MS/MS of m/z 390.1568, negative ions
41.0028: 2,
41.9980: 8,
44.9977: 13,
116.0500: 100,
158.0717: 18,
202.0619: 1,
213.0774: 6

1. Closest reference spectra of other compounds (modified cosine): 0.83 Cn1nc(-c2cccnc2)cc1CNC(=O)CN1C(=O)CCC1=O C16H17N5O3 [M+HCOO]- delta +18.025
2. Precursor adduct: [M+HCOO]-
3. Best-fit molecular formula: C20H19N5O
4. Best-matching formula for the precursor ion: C21H20N5O3-
5. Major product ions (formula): 158.0717 C9H8N3-, 116.0500 C8H6N-, 41.9980 CNO-
6. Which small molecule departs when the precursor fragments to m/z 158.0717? C12H12N2O3
7. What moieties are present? amide; benzene ring; pyridine; indole; pyrazole
8. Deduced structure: Cn1nccc1-c1ccc(CNC(=O)Cn2ccc3ccccc32)cn1
9. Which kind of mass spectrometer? Orbitrap ID-X
10. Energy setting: NCE 60%
